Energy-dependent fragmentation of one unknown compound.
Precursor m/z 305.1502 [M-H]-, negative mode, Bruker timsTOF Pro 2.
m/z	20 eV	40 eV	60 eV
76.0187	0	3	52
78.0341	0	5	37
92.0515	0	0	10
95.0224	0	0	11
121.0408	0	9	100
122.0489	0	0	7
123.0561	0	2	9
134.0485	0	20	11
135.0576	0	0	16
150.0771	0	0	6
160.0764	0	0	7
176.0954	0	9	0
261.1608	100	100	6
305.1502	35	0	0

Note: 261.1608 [C15H21N2O2-] is the top peak at low CE, replaced by 121.0408 [C6H5N2O-] once the energy is high.
Product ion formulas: 261.1608 C15H21N2O2-; 135.0576 C7H7N2O-; 134.0485 C7H6N2O-; 121.0408 C6H5N2O-; 92.0515 C6H6N-; 78.0341 C5H4N-; 76.0187 C5H2N-
Formula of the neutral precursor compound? C16H22N2O4
Structural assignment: CC(C)(CNC(=O)c1ccc(C(=O)O)cn1)C1CCCCO1
